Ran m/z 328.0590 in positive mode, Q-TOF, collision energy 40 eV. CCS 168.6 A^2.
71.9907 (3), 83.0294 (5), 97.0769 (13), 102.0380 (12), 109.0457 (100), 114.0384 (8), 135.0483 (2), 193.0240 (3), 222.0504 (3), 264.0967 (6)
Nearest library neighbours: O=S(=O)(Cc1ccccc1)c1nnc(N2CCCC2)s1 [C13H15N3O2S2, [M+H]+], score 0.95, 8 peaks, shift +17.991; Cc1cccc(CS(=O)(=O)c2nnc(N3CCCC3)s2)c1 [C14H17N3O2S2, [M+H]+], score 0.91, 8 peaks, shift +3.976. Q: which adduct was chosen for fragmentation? [M+H]+. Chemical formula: C13H14FN3O2S2. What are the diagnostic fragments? 109.0457 = fluorobenzyl. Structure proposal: n1nc(S(=O)(=O)Cc2cccc(F)c2)sc1N1CCCC1.
